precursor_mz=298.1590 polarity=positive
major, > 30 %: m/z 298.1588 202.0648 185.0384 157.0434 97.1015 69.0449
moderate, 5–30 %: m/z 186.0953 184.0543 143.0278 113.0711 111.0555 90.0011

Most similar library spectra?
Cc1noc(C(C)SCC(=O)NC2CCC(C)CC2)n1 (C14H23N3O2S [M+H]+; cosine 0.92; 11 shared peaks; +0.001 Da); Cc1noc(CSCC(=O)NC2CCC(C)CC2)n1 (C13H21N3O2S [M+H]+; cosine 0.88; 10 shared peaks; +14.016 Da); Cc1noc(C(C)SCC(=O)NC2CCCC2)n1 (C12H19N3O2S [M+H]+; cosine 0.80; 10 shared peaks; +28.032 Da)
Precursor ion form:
[M+H]+
What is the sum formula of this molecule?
C14H23N3O2S
What's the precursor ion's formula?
C14H24N3O2S+
Annotate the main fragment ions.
202.0648 C7H12N3O2S+, 185.0384 C7H9N2O2S+, 157.0434 C6H9N2OS+
What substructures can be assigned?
amide, thioether
Identify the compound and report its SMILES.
Cc1noc(C(C)SCC(=O)NC2CCCCC2C)n1
MS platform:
Bruker timsTOF Pro 2
Which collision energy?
20/40/60 eV combined
CCS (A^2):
172.1
